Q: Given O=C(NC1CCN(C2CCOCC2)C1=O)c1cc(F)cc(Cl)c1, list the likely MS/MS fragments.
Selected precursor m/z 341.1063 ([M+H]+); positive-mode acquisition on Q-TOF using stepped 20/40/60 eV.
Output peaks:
[341.1069, 100]
[156.9873, 52]
[323.0969, 40]
[128.9910, 31]
[168.1031, 18]
[257.0500, 12]
[239.0391, 8]
[83.0496, 6]
[84.0446, 6]
[156.0015, 5]
[86.0606, 5]
[108.9848, 4]
CCS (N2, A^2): 181.9
